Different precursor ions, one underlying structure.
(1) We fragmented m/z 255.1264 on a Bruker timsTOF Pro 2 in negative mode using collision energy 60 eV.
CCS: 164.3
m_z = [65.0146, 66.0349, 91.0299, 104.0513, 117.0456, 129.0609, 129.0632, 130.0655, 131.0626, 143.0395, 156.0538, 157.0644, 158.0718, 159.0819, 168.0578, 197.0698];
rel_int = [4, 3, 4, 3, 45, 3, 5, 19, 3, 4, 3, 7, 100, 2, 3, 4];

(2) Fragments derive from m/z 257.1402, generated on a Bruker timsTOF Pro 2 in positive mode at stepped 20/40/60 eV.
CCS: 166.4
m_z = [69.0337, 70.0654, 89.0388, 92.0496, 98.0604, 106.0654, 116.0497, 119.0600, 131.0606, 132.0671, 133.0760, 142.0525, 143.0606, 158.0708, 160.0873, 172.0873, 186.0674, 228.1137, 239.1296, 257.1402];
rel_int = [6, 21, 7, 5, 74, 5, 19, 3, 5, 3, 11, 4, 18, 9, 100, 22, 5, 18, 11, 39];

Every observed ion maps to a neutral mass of 256.1337 from 255.1264 as [M-H]-, 256.1329 from 257.1402 as [M+H]+.
{"formula": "C14H16N4O", "fragments": "from the [M-H]- precursor, 158.0718 C9H8N3-, 143.0395 C9H5NO-, 130.0655 C9H8N-, 66.0349 C4H4N-, 65.0146 C3HN2-", "smiles": "O=C(Nc1cccc(-c2cc[nH]n2)c1)C1CCNC1"}
